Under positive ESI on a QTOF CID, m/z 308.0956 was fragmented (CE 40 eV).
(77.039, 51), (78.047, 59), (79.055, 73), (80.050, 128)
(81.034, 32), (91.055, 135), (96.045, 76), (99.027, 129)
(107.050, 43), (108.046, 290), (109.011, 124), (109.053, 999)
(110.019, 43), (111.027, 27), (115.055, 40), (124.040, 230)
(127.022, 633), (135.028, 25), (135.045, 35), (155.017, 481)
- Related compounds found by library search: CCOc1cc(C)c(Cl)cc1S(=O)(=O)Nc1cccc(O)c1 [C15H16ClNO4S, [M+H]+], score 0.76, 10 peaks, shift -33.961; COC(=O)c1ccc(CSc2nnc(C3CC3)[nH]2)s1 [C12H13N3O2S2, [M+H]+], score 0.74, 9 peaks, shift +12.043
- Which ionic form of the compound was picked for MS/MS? [M+H]+
- Formula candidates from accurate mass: C15H17NO4S (+1.6 ppm), C14H20Cl2FNO (-7.4 ppm), C15H18ClN3S (-8.7 ppm); 47 CHNOPSFCl formulas within 10 ppm
- Elemental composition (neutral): C15H17NO4S
- List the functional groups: phenol, aniline nitrogen, sulfonamide, benzene ring
- What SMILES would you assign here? CCOc1ccc(C)cc1S(=O)(=O)Nc1cccc(O)c1
